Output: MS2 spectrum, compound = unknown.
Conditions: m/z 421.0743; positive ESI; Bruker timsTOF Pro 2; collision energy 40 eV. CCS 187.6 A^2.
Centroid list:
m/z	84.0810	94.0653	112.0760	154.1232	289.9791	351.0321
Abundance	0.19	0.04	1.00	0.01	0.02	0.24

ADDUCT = [M+H]+
FORMULA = C17H20BrF3N2O2
SMILES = CC(C)C(=O)N1CCC(C(=O)Nc2ccc(Br)cc2C(F)(F)F)CC1
